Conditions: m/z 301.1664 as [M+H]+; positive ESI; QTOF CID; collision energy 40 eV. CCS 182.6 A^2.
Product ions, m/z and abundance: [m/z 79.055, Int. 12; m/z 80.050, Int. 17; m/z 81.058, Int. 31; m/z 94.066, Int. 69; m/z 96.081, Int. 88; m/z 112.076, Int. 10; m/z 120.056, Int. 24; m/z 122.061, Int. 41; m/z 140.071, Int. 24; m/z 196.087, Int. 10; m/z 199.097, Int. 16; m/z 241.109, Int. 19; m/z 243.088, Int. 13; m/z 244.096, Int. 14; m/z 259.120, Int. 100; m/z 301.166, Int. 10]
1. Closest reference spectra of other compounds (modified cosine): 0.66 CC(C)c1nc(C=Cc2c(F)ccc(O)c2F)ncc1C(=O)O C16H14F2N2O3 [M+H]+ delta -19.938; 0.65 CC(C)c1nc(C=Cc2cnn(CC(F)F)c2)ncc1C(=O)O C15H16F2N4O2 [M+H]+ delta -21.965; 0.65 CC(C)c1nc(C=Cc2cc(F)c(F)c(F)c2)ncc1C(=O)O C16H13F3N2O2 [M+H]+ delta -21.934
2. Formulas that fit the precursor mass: C9H20N10S (-0.6 ppm), C16H20N4O2 (+1.7 ppm), C16H28OS2 (+3.2 ppm), C9H25FN6S2 (+8.4 ppm); 26 CHNOPSFCl formulas within 10 ppm
3. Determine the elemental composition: C16H20N4O2
4. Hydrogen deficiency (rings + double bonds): 9
5. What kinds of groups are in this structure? carboxylic acid; pyrazole; pyrimidine
6. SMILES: CC(C)c1nc(C=Cc2cnn(C(C)C)c2)ncc1C(=O)O
